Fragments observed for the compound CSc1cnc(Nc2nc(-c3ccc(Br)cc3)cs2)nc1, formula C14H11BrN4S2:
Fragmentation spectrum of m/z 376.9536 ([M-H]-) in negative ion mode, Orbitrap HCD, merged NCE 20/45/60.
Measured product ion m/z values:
Large [over 30%]: 57.9751 165.0228 361.9296 376.9525. Medium [5 to 30%]: 149.9996.
